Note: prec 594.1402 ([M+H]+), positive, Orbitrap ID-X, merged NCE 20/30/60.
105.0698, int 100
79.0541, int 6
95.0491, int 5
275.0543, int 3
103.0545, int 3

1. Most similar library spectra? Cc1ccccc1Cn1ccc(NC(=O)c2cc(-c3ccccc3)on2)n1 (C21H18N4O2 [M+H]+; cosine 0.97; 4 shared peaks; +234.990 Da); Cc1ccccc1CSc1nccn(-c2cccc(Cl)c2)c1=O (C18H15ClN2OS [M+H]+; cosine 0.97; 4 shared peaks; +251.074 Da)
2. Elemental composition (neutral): C34H27NO5S2
3. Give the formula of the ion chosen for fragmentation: C34H28NO5S2+
4. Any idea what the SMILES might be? S1(=O)(=O)Cc2cc(C(=O)NCc3ccc(C)cc3)sc2-c2ccc(-c3ccccc3C(=O)c3ccc(OC)cc3)cc21
